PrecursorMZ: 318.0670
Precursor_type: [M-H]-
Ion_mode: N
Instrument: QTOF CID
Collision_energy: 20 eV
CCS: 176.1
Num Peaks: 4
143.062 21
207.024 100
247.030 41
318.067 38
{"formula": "C13H13N5O3S", "fragments": "207.024 C9H7N2O2S-; 143.062 C9H7N2-", "rdbe": "10", "smiles": "CCc1nc(NS(=O)(=O)c2cnn(-c3ccccc3)c2)no1"}
